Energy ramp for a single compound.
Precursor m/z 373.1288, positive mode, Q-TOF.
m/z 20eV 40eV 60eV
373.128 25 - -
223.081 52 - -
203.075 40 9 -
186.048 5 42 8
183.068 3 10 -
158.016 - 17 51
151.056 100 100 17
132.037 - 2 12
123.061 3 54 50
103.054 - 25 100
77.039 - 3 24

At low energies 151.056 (C9H8FO+) dominates the spectrum; 103.054 (C8H7+) does so at high energies.
1. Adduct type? [M+H]+
2. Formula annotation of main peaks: 183.068 C7H8FN4O+; 158.016 C5H2F2N3O+; 151.056 C9H8FO+; 132.037 C4H4F2N3+; 123.061 C8H8F+; 103.054 C8H7+; 77.039 C6H5+
3. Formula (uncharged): C16H16F4N4O2
4. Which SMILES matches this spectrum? CCn1ncc(NC(=O)NC2CCOc3c(F)cccc32)c1C(F)(F)F
5. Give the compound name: 3-[1-ethyl-5-(trifluoromethyl)-1H-pyrazol-4-yl]-1-[(4S)-8-fluoro-3,4-dihydro-2H-1-benzopyran-4-yl]urea
